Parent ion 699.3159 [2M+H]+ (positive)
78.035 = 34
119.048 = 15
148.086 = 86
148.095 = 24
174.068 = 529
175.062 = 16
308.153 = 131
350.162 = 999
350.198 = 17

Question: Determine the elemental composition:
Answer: C19H19N5O2
Question: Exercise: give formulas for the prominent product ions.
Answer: 350.162 C19H20N5O2+, 308.153 C17H18N5O+, 174.068 C9H8N3O+, 148.086 C8H10N3+
Question: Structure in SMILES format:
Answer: CC(=O)N1CCc2cc(NC(=O)c3cnc4c(c3)c(C)nn4C)ccc21
Question: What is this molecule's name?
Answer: N-(1-acetyl-2,3-dihydro-1H-indol-5-yl)-1,3-dimethyl-1H-pyrazolo[3,4-b]pyridine-5-carboxamide
Question: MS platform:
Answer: Bruker timsTOF Pro 2
Question: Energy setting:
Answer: 60 eV
Question: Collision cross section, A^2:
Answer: 260.2
